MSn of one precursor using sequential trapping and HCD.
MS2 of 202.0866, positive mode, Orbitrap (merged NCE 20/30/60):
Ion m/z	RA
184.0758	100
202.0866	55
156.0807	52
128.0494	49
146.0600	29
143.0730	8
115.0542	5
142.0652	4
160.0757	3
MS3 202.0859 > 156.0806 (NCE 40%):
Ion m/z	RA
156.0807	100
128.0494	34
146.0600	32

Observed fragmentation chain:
C12H12NO2+ -(CH2O2)-> C11H10N+
Question: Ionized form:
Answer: [M+H]+
Question: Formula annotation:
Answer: C12H11NO2
Question: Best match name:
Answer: 2-quinolinepropanoic acid
Question: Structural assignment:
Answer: O=C(O)CCc1ccc2ccccc2n1
